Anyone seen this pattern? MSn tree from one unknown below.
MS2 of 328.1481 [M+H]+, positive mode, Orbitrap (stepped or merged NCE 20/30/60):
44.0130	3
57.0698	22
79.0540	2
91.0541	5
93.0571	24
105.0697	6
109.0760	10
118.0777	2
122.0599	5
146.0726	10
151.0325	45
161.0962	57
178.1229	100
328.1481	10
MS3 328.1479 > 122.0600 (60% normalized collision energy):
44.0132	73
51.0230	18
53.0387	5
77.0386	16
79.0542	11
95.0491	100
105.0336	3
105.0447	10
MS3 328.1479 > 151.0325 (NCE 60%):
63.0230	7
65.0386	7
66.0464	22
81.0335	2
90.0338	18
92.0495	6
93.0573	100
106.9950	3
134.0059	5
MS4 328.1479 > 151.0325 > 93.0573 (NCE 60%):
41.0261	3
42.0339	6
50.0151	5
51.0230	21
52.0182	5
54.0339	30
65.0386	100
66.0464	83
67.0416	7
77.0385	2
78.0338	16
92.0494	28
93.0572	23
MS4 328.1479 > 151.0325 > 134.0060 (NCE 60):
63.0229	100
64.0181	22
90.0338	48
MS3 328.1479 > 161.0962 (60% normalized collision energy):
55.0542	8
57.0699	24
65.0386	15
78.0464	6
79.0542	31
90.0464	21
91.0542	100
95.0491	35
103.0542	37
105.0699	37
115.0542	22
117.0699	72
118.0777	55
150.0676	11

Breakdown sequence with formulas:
C18H22N3OS+ -(C11H14N2S)-> C7H8NO+
C18H22N3OS+ -(C11H15NO)-> C7H7N2S+ -(CNS)-> C6H7N+
C18H22N3OS+ -(C11H15NO)-> C7H7N2S+ -(H3N)-> C7H4NS+
C18H22N3OS+ -(C7H9N3S)-> C11H13O+
What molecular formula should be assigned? C18H21N3OS
Give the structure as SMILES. CC(C)(C)c1ccc(C(=O)NC(=S)Nc2ccc(N)cc2)cc1
Which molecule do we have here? Tenovin-3
